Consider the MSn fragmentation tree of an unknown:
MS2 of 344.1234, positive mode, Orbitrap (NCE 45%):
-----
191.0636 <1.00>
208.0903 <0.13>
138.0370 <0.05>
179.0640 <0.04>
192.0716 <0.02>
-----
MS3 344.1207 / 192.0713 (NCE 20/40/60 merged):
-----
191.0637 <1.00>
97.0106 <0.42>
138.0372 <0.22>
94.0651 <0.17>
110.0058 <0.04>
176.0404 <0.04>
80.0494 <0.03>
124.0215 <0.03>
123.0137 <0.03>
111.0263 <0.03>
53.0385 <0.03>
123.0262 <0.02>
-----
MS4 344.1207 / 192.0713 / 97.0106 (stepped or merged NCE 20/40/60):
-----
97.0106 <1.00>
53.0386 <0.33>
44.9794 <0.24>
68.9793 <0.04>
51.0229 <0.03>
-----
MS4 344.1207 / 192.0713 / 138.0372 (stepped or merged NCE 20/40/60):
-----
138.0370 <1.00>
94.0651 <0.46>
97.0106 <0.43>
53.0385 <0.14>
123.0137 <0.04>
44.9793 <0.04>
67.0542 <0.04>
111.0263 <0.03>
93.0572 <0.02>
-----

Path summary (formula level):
C18H19FN3OS+, minus C8H7FNO gives C10H12N2S+
adduct: [M+H]+
formula: C18H18FN3OS
smiles: Cn1cc(-c2cccs2)nc1CCNC(=O)Cc1ccc(F)cc1
